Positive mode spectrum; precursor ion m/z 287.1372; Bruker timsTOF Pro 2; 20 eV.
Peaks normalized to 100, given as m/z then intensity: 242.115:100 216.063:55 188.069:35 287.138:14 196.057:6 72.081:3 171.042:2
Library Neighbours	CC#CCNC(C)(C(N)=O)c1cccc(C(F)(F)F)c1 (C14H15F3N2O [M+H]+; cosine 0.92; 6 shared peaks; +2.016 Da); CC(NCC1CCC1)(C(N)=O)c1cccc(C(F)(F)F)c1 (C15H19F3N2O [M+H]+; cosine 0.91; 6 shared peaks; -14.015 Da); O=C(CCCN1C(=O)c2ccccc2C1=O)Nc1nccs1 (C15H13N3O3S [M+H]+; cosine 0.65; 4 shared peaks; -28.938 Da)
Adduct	[M+H]+
Formula	C14H17F3N2O
Fragments	242.115 C13H15F3N+, 216.063 C10H9F3NO+, 196.057 C10H8F2NO+, 188.069 C9H9F3N+, 72.081 C4H10N+
Smiles	C=C(C)CNC(C)(C(N)=O)c1cccc(C(F)(F)F)c1
